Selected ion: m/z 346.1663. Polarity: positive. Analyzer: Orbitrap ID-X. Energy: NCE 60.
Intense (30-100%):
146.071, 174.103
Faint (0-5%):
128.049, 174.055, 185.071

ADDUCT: [M+H]+
FORMULA: C20H19N5O
PRECURSOR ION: C20H20N5O+
FRAGMENTS: 174.103 C10H12N3+; 146.071 C8H8N3+
SMILES: CCn1c(CCNC(=O)c2ccc3ccccc3n2)nc2cccnc21
